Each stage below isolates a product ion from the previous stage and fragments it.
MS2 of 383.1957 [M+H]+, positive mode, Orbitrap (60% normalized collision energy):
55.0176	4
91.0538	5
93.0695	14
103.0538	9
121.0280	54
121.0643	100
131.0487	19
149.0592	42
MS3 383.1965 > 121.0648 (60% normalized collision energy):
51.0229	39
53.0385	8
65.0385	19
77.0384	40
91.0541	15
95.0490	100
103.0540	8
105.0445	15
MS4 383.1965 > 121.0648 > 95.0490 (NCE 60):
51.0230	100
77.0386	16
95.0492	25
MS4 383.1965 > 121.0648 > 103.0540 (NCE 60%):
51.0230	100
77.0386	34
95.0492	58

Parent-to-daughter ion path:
C22H27N2O4+ -(C14H18N2O3)-> C8H9O+ -(C2H2)-> C6H7O+
C22H27N2O4+ -(C14H18N2O3)-> C8H9O+ -(H2O)-> C8H7+
Give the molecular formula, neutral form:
C22H26N2O4
Putative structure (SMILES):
CCOc1ccccc1C(=O)N1CCCC1C(=O)NCCc1ccc(O)cc1
